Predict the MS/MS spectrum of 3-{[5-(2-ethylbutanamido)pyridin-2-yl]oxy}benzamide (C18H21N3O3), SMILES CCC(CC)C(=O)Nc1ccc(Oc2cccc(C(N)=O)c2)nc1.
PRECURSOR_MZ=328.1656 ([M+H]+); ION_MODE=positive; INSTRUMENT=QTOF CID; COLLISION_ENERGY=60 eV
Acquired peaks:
93.035 73
93.046 323
115.055 117
130.066 304
140.050 84
147.057 126
155.061 80
156.070 72
157.077 277
158.060 262
159.093 79
168.046 117
184.065 77
185.072 999
187.087 104
239.081 113
Ion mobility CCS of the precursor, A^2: 189.2
